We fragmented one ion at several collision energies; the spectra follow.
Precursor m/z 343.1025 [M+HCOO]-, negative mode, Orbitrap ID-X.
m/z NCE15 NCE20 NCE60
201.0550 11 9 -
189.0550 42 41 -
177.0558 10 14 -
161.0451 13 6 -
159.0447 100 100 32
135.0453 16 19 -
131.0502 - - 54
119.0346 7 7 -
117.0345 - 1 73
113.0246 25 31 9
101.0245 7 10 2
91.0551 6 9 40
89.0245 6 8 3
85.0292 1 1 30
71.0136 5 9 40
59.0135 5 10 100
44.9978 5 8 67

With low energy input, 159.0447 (C10H7O2-) is the prominent product ion; with high energy input, 59.0135 (C2H3O2-) is.
{"fragments": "201.0550 C12H9O3-; 189.0550 C11H9O3-; 177.0558 C10H9O3-; 161.0451 C6H9O5-; 159.0447 C10H7O2-; 135.0453 C8H7O2-; 131.0502 C9H7O-; 117.0345 C8H5O-", "formula": "C14H18O7", "smiles": "O=C(Cc1ccccc1)OC1C(O)OC(CO)C(O)C1O"}
